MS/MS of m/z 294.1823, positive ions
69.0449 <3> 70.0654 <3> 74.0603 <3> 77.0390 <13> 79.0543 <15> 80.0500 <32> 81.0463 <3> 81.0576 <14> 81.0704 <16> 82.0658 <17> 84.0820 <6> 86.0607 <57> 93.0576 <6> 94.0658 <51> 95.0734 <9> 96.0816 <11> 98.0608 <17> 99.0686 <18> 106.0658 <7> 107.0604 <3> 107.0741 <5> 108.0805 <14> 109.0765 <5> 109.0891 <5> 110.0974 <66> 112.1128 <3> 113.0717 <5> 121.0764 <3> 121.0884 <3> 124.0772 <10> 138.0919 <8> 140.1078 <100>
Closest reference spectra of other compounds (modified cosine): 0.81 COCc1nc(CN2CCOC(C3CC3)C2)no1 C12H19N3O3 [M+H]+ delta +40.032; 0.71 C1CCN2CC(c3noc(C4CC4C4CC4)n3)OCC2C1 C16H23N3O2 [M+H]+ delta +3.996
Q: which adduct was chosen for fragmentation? [M+H]+
So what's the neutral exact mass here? 293.1739
Candidate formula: C15H23N3O3
What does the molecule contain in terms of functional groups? tertiary amine; morpholine
Any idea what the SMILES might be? c1(C2CCOCC2)nc(CN2CCOC(C3CC3)C2)no1
Which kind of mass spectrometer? Bruker timsTOF Pro 2
Collision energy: 60 eV
